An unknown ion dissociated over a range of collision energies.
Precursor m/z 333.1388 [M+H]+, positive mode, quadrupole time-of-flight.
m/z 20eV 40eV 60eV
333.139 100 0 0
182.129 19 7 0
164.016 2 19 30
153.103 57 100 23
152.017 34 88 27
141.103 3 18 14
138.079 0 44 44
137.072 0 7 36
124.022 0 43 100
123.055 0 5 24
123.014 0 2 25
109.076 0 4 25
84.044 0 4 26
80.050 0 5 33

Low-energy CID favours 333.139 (C16H21N4O2S+), whereas high-energy CID favours 124.022 (C6H6NS+).
1. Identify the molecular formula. C16H20N4O2S
2. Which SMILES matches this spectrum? CCc1nn(C)c(OC)c1CNCc1cnc(-c2ccco2)s1
